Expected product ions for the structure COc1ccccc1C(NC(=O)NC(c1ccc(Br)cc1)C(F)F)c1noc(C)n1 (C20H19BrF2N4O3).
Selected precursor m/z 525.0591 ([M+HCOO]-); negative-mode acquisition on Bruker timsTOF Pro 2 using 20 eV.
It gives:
[83.024,0.24]
[144.057,0.17]
[186.067,0.17]
[218.094,1.00]
[459.047,0.20]
[479.052,0.21]
CCS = 213.5
